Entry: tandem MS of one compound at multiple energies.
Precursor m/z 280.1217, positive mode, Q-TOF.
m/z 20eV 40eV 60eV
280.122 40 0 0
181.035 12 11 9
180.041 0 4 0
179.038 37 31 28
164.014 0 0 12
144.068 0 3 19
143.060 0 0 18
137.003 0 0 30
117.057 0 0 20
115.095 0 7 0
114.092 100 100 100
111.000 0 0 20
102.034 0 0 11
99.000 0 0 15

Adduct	[M+H]+
Fragments	179.038 C9H8ClN2+; 144.068 C9H8N2+; 143.060 C9H7N2+; 114.092 C6H12NO+
Formula	C14H18ClN3O
Smiles	C1(C)COCCN1Cc1nc2cc(Cl)ccc2n1C
